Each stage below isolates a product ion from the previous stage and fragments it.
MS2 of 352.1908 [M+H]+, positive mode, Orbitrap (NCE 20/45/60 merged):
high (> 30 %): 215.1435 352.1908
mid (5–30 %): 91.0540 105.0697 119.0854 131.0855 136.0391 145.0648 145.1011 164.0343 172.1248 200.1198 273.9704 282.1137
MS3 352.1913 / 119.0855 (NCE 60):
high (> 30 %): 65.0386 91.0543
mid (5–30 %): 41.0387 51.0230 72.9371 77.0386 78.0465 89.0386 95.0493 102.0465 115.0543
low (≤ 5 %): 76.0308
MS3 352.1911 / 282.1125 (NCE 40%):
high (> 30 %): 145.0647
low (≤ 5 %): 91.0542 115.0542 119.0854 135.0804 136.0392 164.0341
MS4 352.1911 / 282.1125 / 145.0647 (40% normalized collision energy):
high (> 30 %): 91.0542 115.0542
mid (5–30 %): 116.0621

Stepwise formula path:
C22H26NO3+, minus C13H15NO3 gives C9H11+
C22H26NO3+, minus C5H10 gives C17H16NO3+, minus C7H7NO2 gives C10H9O+
FORMULA	C22H25NO3
CLASS	Benzene and substituted derivatives / Anilides
SMILES	CC1(C)CCC(C)(C)c2cc(C(=O)Nc3ccc(C(=O)O)cc3)ccc21
